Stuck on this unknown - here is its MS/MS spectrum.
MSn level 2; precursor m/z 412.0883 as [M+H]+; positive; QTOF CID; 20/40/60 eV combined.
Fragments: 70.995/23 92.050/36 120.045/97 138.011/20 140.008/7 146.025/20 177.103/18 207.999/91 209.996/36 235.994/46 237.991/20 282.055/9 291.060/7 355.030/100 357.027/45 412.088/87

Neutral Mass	411.0808
Precursor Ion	C21H19ClN3O2S+
Fragments	355.030 C18H12ClN2O2S+, 291.060 C17H11N2OS+, 235.994 C11H7ClNOS+, 207.999 C10H7ClNS+, 177.103 C10H13N2O+, 146.025 C8H4NO2+, 120.045 C7H6NO+, 92.050 C6H6N+
Formula	C21H18ClN3O2S
Rdbe	14
Groups	amide, benzene ring, thiazole, aryl chloride
Smiles	O=C(Cc1csc(-c2ccccc2Cl)n1)Nc1cccc(C(=O)NC2CC2)c1
